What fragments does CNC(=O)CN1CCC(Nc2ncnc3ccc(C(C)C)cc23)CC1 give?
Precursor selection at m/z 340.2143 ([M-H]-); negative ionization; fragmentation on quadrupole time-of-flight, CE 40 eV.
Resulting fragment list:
Strong (>30%): 186.103 [C11H12N3-]
Medium (5-30%): 340.215 [C19H26N5O-] / 281.177 [C17H21N4-] / 171.079
Weak (<5%): 159.093 [C10H11N2-] / 212.117 / 184.087 [C11H10N3-] / 170.070 / 269.178 [C16H21N4-] / 238.133 [C15H16N3-] / 283.189
Collision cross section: 196.6
